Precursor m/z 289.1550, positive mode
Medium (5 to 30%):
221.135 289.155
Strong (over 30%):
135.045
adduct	[M+H]+
formula	C16H20N2O3
groups	amide, methoxy, benzene ring, piperazine
smiles	COc1ccccc1C(=O)N1CCN(C(=O)C2CC2)CC1
instrument	Bruker timsTOF Pro 2
collision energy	20 eV
ccs	165.2
